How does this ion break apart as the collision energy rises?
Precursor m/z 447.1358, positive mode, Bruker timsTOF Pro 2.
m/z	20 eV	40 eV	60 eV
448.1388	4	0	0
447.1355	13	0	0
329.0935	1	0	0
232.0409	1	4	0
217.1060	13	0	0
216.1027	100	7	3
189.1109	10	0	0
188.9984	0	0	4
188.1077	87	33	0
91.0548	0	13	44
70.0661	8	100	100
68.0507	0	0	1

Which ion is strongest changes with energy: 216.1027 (C13H14NO2+) at the low end, 70.0661 (C4H8N+) at the high end.
Adduct: [M+H]+
Fragments: 216.1027 C13H14NO2+, 188.1077 C12H14NO+, 91.0548 C7H7+, 70.0661 C4H8N+
Formula: C22H24Cl2N4O2
Smiles: O=C(C1CCCN1C(=O)Cc1ccccc1)N1CCN(c2ncc(Cl)cc2Cl)CC1
